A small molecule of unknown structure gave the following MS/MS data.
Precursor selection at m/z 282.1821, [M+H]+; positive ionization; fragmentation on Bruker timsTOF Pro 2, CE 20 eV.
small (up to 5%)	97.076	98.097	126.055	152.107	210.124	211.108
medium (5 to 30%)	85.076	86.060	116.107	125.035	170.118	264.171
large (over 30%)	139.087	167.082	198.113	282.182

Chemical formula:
C14H23N3O3
What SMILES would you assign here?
n1c(CCC)noc1CCC(=O)N1CCOC(CC)C1
